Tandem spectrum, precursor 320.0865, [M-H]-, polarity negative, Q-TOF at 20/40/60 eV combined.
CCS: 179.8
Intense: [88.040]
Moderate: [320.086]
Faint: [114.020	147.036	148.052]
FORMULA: C12H14F3N3O4
PRECURSOR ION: C12H13F3N3O4-
SMILES: O=C(O)CCNC(=O)NCc1cccnc1OCC(F)(F)F
